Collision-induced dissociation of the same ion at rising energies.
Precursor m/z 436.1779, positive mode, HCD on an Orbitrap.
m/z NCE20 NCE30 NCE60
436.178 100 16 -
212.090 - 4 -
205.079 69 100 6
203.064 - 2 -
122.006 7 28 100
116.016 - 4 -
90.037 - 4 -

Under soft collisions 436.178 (C21H25F3N5S+) leads; under hard collisions 122.006 (C6H4NS+) leads.
1. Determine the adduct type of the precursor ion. [M+H]+
2. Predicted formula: C21H24F3N5S
3. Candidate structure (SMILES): N#Cc1ccc(CN2CCC(N3CCN(c4cccc(C(F)(F)F)n4)CC3)CC2)s1
